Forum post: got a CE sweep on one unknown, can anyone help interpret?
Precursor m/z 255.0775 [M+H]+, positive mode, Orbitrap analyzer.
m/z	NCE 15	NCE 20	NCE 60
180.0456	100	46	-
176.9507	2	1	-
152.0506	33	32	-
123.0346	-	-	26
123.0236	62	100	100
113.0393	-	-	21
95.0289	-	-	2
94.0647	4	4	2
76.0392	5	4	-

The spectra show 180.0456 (C9H7FNO2+) as the strongest signal at low energy, with 123.0236 (C7H4FO+) taking its place at high energy.
Formula: C11H11FN2O4
Smiles: O=C(O)CNC(=O)CNC(=O)c1ccc(F)cc1
